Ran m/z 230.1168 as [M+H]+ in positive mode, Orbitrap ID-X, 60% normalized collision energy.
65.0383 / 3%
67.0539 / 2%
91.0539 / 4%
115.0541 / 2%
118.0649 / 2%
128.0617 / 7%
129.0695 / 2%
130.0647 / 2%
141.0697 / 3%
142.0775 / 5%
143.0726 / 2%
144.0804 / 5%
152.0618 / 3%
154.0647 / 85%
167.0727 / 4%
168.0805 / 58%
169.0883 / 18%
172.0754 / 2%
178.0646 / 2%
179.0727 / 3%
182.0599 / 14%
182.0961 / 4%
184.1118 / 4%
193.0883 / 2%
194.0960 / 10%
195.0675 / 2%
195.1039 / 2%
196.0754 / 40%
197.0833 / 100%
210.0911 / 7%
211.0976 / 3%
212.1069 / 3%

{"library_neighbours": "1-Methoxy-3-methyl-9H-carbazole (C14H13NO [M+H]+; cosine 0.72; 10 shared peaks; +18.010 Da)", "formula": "C14H15NO2", "precursor_ion": "C14H16NO2+", "fragments": "197.0833 C13H11NO+; 168.0805 C12H10N+; 154.0647 C11H8N+", "name": "2-(2,5-dimethyl-1H-pyrrol-1-yl)-5-methylbenzoic acid", "smiles": "Cc1ccc(-n2c(C)ccc2C)c(C(=O)O)c1"}
